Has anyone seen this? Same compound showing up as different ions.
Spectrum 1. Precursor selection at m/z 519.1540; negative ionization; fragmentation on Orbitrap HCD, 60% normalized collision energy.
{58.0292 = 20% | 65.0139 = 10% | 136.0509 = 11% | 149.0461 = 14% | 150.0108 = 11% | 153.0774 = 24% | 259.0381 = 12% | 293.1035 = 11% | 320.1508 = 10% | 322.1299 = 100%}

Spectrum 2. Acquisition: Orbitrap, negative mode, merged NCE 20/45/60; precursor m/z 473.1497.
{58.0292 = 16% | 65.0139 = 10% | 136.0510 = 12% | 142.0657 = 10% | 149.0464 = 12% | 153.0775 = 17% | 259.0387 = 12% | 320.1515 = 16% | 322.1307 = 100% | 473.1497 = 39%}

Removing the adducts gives 474.1558 from 519.1540 as [M+HCOO]-; 474.1570 from 473.1497 as [M-H]-.
{"formula": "C25H23ClN6O2", "fragments": "from the [M+HCOO]- precursor, 322.1299 C17H16N5O2-, 293.1035 C16H13N4O2-, 149.0461 C6H5N4O-, 58.0292 C2H4NO-", "name": "4-[7-(4-CHLOROPHENYL)-8-OXO-7H,8H-[1,2,4]TRIAZOLO[4,3-A]PYRAZIN-3-YL]-N-[2-(1H-INDOL-3-YL)ETHYL]BUTANAMIDE", "smiles": "O=c1c2nnc(CCCC(=O)NCCc3c[nH]c4ccccc34)n2ccn1-c1ccc(Cl)cc1"}
